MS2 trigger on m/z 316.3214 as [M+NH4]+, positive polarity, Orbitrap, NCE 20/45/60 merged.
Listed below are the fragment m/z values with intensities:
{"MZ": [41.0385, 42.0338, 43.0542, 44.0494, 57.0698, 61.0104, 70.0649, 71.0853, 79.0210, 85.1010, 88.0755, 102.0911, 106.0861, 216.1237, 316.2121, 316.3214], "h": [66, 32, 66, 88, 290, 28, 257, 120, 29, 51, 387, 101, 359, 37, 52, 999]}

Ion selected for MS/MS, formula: C19H42NO2+
Assign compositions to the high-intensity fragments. 71.0853 C5H11+, 57.0698 C4H9+, 43.0542 C3H7+
Composition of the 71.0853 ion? C5H11+
Best-fit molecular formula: C19H38O2
What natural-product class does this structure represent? Fatty acids > Fatty esters
Annotation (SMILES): CCCCCCCCCCCCCCCCCC(=O)OC
What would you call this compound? Methyl stearate
In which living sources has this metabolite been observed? Vaccinium vitis-idaea, Pueraria montana, Cinnamomum philippinense and 1 more
